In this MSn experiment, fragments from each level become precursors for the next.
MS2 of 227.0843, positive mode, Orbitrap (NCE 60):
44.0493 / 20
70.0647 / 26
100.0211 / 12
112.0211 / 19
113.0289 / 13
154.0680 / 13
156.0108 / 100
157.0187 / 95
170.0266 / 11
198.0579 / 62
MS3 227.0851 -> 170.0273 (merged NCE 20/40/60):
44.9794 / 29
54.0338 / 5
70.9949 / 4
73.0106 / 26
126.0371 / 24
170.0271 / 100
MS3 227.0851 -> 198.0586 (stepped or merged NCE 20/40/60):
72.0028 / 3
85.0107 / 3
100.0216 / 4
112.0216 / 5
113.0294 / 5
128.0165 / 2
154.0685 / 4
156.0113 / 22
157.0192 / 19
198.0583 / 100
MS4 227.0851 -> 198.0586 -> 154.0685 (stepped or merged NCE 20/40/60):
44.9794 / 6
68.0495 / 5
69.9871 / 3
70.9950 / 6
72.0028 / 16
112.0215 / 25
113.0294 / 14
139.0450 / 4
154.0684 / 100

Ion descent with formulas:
C10H15N2O2S+ -(C3H7N)-> C7H8NO2S+
C10H15N2O2S+ -(CH3N)-> C9H12NO2S+ -(CO2)-> C8H12NS+
Give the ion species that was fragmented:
[M+H]+
Proposed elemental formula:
C10H14N2O2S
Any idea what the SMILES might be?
Cc1nc(C2CCCNC2)sc1C(=O)O
